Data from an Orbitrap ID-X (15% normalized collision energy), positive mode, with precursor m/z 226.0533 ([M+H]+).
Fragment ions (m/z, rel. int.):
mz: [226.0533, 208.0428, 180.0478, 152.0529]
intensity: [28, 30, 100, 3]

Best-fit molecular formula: C10H11NO3S. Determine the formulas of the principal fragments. 208.0428 C10H10NO2S+, 180.0478 C9H10NOS+, 152.0529 C8H10NS+. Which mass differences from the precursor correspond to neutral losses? H2O (water) to 208.0428, CH2O2 (formic acid (or H2O + CO)) to 180.0478. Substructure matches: carboxylic acid, lactam, thiophene. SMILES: c12ccsc1CCCC(=O)N2CC(=O)O.
